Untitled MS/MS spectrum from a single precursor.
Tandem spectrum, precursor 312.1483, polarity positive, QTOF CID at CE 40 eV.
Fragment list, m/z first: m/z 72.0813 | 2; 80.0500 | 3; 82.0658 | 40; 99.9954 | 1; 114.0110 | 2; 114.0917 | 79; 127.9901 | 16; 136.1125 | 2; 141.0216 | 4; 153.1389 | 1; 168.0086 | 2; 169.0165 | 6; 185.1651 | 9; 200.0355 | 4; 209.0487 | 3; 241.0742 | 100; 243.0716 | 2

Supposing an [M+H]+ ion, M works out to 312.1483 - 1.0073 = 311.1410 Da.
Formula: C15H22ClN3O2, +3.1 ppm, RDBE 6 (one of 30 candidates at 10 ppm).
Fragment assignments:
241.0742 C11H14ClN2O2+, loss of pyrrolidine (C4H9N)
200.0355 C8H9ClN2O2+, loss of C7H14N
185.1651 C10H21N2O+, loss of C5H2ClNO
169.0165 C7H6ClN2O+, loss of C8H17NO
141.0216 C6H6ClN2+, loss of C9H17NO2
127.9901 C5H3ClNO+, loss of C10H20N2O
114.0917 C6H12NO+, loss of C9H11ClN2O
82.0658 C5H8N+, loss of C10H15ClN2O2
Matched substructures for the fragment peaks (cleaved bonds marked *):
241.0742 *CC1CC(OC)CN1C(=O)c1cc(Cl)c[nH]1
200.0355 *C(CN(*)C(=O)c1cc(Cl)c[nH]1)OC
185.1651 *N1CC(OC)CC1CN1CCCC1
127.9901 *C(=O)c1cc(Cl)c[nH]1
Assigned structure COC1CC(CN2CCCC2)N(C(=O)c2cc(Cl)c[nH]2)C1; molecular formula C15H22ClN3O2.
